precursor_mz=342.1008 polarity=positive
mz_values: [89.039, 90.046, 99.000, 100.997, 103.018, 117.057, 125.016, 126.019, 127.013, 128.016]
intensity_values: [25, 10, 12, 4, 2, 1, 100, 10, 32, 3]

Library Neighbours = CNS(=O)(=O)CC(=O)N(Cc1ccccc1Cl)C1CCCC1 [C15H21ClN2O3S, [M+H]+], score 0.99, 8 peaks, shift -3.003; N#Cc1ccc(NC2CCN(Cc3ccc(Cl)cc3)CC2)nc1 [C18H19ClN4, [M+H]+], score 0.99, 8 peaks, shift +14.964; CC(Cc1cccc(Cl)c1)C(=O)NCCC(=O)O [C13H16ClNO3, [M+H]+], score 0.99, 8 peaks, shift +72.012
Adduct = [M+H]+
Candidate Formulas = C18H16ClN3O2 (+1.2 ppm), C8H14ClF2N9O2 (+2.4 ppm), C11H21ClN3O5P (+8.2 ppm); 77 CHNOPSFCl formulas within 10 ppm
Formula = C18H16ClN3O2
Precursor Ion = C18H17ClN3O2+
Fragments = 125.016 C7H6Cl+; 89.039 C7H5+
Groups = amide, benzene ring, aryl chloride
Smiles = Cc1noc(-c2ccc(C(=O)N(C)Cc3ccc(Cl)cc3)cc2)n1
Instrument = Bruker timsTOF Pro 2
Collision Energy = 60 eV
Ccs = 187.2
